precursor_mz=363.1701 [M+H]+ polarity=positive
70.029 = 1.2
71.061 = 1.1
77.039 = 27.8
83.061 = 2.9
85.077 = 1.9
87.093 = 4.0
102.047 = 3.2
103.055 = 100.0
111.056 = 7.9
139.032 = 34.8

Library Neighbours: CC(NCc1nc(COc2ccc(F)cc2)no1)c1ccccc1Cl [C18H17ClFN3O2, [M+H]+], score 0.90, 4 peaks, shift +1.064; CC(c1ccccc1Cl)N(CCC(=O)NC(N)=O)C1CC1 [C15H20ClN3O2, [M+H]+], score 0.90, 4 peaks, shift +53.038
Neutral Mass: 362.1622
Candidate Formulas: C20H24F2N2S (0.0 ppm), C14H26N4O5S (+1.2 ppm), C17H23ClN6O (+1.8 ppm), C17H22F4N2O2 (+3.0 ppm), C23H20F2N2 (+9.3 ppm); 75 CHNOPSFCl formulas within 10 ppm
Formula: C17H23ClN6O
Fragments: 139.032 C8H8Cl+; 111.056 C5H7N2O+; 103.055 C8H7+; 102.047 C8H6+; 87.093 C4H11N2+; 77.039 C6H5+
Smiles: CC(c1ccccc1Cl)N1CCN(C(=O)c2cn(CCN)nn2)CC1
Name: 2-(4-{4-[1-(2-chlorophenyl)ethyl]piperazine-1-carbonyl}-1H-1,2,3-triazol-1-yl)ethan-1-amine
Instrument: Bruker timsTOF Pro 2
Collision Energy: 60 eV
Ccs: 190.2
